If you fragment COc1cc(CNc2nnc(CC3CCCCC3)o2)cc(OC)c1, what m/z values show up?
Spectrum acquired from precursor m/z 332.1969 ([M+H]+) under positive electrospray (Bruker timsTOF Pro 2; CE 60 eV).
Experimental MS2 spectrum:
{"mzs": [77.039,78.047,79.054,91.055,93.034,93.070,105.034,106.042,107.049,108.057,121.029,121.066,123.081,135.045,136.052,151.076], "intensities": [0.64,0.25,0.09,1.00,0.03,0.04,0.03,0.09,0.04,0.23,0.03,0.57,0.05,0.03,0.16,0.87]}
CCS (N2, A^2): 187.2
